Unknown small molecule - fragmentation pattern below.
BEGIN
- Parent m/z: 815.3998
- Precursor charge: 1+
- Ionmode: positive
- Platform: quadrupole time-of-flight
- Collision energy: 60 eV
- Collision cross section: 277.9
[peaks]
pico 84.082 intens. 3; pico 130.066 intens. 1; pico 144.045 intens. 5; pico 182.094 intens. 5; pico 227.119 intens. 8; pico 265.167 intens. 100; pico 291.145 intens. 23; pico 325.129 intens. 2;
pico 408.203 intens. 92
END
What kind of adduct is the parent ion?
[2M+H]+
Formula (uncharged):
C22H25N5O3
In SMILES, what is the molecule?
O=C(c1cc2ccccc2[nH]1)N1CCCC(n2ncc(N3CCC(O)C3)cc2=O)C1
